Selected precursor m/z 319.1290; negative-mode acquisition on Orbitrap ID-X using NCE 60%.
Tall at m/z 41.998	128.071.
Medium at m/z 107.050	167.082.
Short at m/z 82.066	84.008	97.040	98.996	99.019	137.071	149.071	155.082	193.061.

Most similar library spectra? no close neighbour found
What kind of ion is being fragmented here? [M-H]-
Computed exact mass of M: 320.1372
Formulas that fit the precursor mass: C19H25ClS (-0.9 ppm), C16H20N2O5 (-3.0 ppm), C14H19F3N2O3 (+4.7 ppm), C20H20N2S (+4.9 ppm); 22 CHNOPSFCl formulas within 5 ppm
Which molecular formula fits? C16H20N2O5
Structure, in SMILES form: CC1(C(=O)O)CCCN1C(=O)CNC(=O)OCc1ccccc1
